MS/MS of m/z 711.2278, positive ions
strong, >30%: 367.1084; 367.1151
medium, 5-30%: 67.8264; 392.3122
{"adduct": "[2M+Na]+", "formula": "C18H20N2O3S", "fragments": "367.1084 C18H20N2NaO3S+", "instrument": "Bruker timsTOF Pro 2", "collision_energy": "40 eV", "ccs": "248.5"}
